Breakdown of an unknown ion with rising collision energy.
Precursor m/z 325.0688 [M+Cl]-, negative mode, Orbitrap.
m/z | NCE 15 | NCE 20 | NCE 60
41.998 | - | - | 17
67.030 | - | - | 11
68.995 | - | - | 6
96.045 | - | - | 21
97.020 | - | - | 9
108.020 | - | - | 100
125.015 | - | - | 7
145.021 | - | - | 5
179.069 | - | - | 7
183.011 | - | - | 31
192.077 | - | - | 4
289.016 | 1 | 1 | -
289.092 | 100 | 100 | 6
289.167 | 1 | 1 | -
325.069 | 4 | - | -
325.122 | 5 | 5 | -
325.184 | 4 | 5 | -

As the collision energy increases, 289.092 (C11H12F3N4O2-) gives way to 108.020 (C4H2N3O-) as the dominant ion.
fragments	289.092 C11H12F3N4O2-; 108.020 C4H2N3O-; 96.045 C5H6NO-; 67.030 C3H3N2-; 41.998 CNO-
formula	C11H13F3N4O2
smiles	O=C1CCCC(C(=O)Nc2cnn(CC(F)(F)F)c2)N1
